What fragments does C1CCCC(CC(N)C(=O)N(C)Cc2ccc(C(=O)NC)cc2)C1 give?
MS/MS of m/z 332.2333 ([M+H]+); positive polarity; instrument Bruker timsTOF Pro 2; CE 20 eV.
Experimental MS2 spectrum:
M/Z|abundance|ion
179.118|100|C10H15N2O+
126.128|67|C8H16N+
289.202|26|
148.076|20|C9H10NO+
332.233|18|C19H30N3O2+
273.196|7|C17H25N2O+
